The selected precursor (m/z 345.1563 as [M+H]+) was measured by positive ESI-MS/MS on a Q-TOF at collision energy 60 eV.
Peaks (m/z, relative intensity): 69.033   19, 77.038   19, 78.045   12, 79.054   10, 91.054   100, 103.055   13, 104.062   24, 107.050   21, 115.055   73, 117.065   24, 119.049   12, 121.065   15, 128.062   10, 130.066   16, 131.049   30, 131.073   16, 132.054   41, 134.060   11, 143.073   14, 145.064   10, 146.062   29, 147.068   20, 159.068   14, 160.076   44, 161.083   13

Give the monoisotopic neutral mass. 344.1485
Formula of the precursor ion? C17H21N4O4+
Interpreted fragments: 160.076 C10H10NO+, 147.068 C7H7N4+, 146.062 C9H8NO+, 131.049 C9H7O+, 115.055 C9H7+, 107.050 C7H7O+, 104.062 C8H8+, 91.054 C7H7+
Elemental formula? C17H20N4O4
DBE: 10
Substructures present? amide, alcohol, methoxy, benzene ring
Exam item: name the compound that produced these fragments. 1-[(3R,4S)-4-hydroxyoxolan-3-yl]-N-[1-(4-methoxyphenyl)cyclopropyl]-1H-1,2,3-triazole-4-carboxamide
Which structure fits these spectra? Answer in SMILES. COc1ccc(C2(NC(=O)c3cn(C4COCC4O)nn3)CC2)cc1
